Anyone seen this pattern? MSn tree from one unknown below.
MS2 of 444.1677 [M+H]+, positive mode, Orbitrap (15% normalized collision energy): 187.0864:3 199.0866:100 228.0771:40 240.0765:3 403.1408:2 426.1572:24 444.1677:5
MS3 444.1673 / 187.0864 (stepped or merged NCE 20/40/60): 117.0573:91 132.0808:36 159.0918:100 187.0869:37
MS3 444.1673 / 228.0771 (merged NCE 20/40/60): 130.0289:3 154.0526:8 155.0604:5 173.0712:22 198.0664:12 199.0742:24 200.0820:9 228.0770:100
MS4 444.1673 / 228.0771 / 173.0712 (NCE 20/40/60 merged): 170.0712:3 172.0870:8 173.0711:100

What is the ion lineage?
C24H22N5O4+, minus C13H11N3O3 gives C11H11N2O+
C24H22N5O4+, minus C12H12N2O2 gives C12H10N3O2+, minus C2HNO gives C10H9N2O+
Chemical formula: C24H21N5O4. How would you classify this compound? Organoheterocyclic compounds > Diazanaphthalenes > Benzodiazines. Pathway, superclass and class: Alkaloids; Anthranilic acid alkaloids; Quinazoline alkaloids. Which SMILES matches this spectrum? CC1C(=O)N2c3ccccc3C3(O)CC4C(=O)NC(C)(c5nc6ccccc6c(=O)n54)N1C23. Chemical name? BRD-K35234321-001-01-9. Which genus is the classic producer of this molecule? Aspergillus.
